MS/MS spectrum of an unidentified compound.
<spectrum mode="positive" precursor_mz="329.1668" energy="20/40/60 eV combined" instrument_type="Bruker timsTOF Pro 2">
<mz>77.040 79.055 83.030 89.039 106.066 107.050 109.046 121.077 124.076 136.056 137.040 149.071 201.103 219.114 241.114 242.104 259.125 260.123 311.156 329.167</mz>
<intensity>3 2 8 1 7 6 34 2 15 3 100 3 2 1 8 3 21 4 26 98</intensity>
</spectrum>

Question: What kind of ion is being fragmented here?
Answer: [M+H]+
Question: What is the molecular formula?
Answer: C19H21FN2O2
Question: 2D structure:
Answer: CCCC(=O)Nc1cccc(NC(=O)c2cccc(C)c2F)c1C
